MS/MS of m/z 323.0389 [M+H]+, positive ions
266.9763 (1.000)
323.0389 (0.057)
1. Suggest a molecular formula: C14H15BrN2O2
2. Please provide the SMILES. CC(C)(C)OC(=O)Nc1cnc2ccc(Br)cc2c1
3. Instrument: Orbitrap ID-X
4. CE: 15% (normalized)
